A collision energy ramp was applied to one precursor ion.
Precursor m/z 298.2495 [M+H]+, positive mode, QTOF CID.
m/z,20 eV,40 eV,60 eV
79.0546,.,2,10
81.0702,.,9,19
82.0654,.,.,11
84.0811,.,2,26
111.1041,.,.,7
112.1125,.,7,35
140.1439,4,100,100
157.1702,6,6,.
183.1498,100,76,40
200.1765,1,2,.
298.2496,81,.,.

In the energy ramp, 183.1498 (C10H19N2O+) starts as the base peak and 140.1439 (C9H18N+) ends as it.
Question: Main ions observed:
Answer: 183.1498 C10H19N2O+; 140.1439 C9H18N+; 112.1125 C7H14N+; 84.0811 C5H10N+; 82.0654 C5H8N+; 81.0702 C6H9+
Question: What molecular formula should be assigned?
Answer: C16H31N3O2
Question: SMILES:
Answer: CCN1CCC(CCNC(=O)NC2(CO)CCCC2)CC1
